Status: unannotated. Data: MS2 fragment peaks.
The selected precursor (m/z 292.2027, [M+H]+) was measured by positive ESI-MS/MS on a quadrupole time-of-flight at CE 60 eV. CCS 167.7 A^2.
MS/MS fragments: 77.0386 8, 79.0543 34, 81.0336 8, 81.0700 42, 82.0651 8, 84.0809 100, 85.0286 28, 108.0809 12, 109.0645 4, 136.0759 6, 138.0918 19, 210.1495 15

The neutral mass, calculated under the [M+H]+ assumption, is 292.2027 - 1.0073 = 291.1954 Da.
For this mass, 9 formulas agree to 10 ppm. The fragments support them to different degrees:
C9H25N9S +0.2 ppm, 74%
C16H25N3O2 +2.6 ppm, 100%
C9H22FN9O +7.9 ppm, 80%
Assigned: C16H25N3O2; ppm error +2.6; rings + double bonds 6.
Reading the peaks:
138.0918 C8H12NO+, loss of C8H14N2O
85.0286 C4H5O2+, loss of C12H21N3
84.0809 C5H10N+, loss of C11H16N2O2
81.0700 C6H9+, loss of C10H17N3O2
79.0543 C6H7+, loss of C10H19N3O2
Fragment-to-structure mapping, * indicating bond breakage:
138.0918 *CCC(=O)N1CCCC1C*
84.0809 *CC1CCCN1*
Identity: 1-{2-[(4-methyl-1H-pyrazol-1-yl)methyl]pyrrolidin-1-yl}-3-(oxolan-2-yl)propan-1-one, C16H25N3O2, structure Cc1cnn(CC2CCCN2C(=O)CCC2CCCO2)c1.
